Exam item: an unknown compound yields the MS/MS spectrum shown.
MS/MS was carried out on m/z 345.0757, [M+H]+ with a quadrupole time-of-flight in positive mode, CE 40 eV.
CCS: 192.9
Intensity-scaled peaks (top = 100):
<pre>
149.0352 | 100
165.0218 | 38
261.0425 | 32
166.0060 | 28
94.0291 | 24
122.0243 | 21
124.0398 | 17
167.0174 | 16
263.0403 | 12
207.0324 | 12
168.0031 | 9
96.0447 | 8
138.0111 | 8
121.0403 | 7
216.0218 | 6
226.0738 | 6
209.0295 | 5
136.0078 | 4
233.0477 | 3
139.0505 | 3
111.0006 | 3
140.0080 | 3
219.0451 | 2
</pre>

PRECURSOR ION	C16H14ClN4O3+
FRAGMENTS	261.0425 C13H10ClN2O2+; 166.0060 C8H5ClNO+; 165.0218 C8H6ClN2+; 149.0352 C7H5N2O2+; 94.0291 C5H4NO+
FORMULA	C16H13ClN4O3
SMILES	Cc1nc(C(NC(=O)c2cncc(O)c2)c2ccc(Cl)cc2)no1
NAME	N-[(4-chlorophenyl)(5-methyl-1,2,4-oxadiazol-3-yl)methyl]-5-hydroxypyridine-3-carboxamide
